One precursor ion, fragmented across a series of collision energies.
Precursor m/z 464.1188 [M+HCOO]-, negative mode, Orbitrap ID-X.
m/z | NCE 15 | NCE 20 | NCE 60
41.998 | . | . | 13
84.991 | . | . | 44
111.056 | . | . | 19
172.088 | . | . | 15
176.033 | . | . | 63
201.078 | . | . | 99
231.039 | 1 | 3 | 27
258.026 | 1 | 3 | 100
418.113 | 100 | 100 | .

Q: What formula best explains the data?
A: C19H16F3N5O3
Q: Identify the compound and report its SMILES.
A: O=C(Cn1nc(-c2cccnc2)n(C2CC2)c1=O)Nc1ccc(OC(F)(F)F)cc1
